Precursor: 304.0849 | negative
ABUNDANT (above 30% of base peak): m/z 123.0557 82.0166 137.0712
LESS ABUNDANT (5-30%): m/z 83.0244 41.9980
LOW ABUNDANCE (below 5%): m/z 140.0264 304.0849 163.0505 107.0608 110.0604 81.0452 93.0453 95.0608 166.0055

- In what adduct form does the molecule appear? [M-H]-
- What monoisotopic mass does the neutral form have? 305.0931
- Formula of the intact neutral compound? C15H16ClN3O2
- Peak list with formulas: 163.0505 C8H7N2O2-, 41.9980 CNO-
- Which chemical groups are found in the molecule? amide, benzene ring, pyrimidine, aryl chloride
- Give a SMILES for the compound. Cc1ccc(NC(=O)Cn2cnc(C)c(C)c2=O)cc1Cl
- Instrument: Orbitrap ID-X
- Energy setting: NCE 45
